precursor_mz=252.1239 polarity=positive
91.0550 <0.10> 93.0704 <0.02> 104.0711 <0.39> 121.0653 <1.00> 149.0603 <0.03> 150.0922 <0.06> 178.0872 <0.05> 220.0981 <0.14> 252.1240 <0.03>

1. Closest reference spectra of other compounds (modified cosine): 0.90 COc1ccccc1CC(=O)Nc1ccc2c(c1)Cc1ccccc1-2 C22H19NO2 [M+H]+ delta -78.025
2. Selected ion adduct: [M+H]+
3. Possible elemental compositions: C13H17NO4 (+3.4 ppm), C11H14FN5O (-6.4 ppm), C8H18ClN5O2 (+6.9 ppm), C14H18FNS (+8.9 ppm); 11 CHNOPSFCl formulas within 10 ppm
4. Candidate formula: C13H17NO4
5. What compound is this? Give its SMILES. COC(=O)CCNC(=O)Cc1ccccc1OC
6. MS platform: Bruker timsTOF Pro 2
7. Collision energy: 20 eV
8. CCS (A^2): 156.0
